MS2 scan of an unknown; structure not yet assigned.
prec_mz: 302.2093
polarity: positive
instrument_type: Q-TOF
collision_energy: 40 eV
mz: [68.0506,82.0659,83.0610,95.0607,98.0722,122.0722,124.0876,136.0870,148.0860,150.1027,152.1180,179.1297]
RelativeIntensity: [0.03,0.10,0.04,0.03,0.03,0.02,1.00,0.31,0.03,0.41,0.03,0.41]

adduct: [M+H]+
formula: C15H23N7
smiles: CCc1nc2n(n1)CC(NCc1nnc(C3CC3)n1C)CC2
